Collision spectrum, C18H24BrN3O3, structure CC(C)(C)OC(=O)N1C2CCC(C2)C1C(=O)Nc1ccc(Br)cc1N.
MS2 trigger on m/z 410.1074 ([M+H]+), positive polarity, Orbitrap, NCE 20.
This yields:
96.0807 20 C6H10N+
196.9711 3 C7H6BrN2+
292.0448 60 C13H15BrN3+
310.0553 100 C13H17BrN3O+
